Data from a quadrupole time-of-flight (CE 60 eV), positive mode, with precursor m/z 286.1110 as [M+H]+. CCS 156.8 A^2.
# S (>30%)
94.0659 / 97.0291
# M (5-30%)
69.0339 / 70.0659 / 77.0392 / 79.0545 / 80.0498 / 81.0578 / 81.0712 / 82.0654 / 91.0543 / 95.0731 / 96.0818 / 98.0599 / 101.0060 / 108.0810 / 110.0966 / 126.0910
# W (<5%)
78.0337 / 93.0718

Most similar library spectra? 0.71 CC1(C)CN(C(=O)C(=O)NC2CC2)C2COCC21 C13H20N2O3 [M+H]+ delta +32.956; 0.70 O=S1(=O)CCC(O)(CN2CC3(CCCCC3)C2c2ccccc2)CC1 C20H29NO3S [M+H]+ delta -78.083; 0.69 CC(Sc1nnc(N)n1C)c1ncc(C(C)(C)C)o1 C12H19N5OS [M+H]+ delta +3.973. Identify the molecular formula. C13H19NO4S. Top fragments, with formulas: 94.0659 C6H8N+, 81.0712 C6H9+, 79.0545 C6H7+. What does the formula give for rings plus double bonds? 5. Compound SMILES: c1cc(S(=O)(=O)N2CCOCC2(C)C2CC2)oc1C. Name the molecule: 3-cyclopropyl-3-methyl-4-[(5-methylfuran-2-yl)sulfonyl]morpholine.
